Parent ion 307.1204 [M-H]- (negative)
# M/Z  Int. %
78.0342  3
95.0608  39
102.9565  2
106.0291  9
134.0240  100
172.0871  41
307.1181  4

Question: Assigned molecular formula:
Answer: C17H16N4O2
Question: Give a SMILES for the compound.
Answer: Cc1cc(C)n(-c2ccc(C(=O)Nc3ccc(O)cc3)cn2)n1
Question: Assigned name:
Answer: 6-(3,5-DIMETHYL-1H-PYRAZOL-1-YL)-N-(4-HYDROXYPHENYL)PYRIDINE-3-CARBOXAMIDE
Question: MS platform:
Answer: Orbitrap ID-X
Question: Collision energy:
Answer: NCE 45
